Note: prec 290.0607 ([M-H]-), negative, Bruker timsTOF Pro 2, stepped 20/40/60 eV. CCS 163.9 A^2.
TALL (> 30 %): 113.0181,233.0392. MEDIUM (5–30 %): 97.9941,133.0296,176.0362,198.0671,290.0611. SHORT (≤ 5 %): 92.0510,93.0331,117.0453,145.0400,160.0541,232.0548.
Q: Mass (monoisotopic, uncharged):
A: 291.0678
Q: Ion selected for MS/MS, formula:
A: C13H12N3O3S-
Q: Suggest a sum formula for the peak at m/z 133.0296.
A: C8H5O2-
Q: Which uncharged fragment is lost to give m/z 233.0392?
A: C2H3NO
Q: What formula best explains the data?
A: C13H13N3O3S
Q: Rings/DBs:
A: 9
Q: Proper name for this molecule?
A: 2-(carbamoylmethoxy)-N-(4-methyl-1,3-thiazol-2-yl)benzamide
Q: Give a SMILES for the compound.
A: Cc1csc(NC(=O)c2ccccc2OCC(N)=O)n1
